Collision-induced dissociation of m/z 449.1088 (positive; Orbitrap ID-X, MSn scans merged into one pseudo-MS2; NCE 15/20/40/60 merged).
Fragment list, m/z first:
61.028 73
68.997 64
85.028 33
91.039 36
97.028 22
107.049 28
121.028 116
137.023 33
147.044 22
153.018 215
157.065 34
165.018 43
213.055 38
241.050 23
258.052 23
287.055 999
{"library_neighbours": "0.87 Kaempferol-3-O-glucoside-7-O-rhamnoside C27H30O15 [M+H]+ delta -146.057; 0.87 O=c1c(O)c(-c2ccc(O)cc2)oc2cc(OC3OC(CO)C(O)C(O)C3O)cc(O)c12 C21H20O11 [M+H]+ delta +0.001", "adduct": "[M+H]+", "formula": "C21H20O11", "class": "Flavonoids / Flavonoid glycosides", "groups": "phenol; alcohol; glycoside; benzene ring", "smiles": "O=c1c(OC2OC(CO)C(O)C(O)C2O)c(-c2ccc(O)cc2)oc2cc(O)cc(O)c12"}
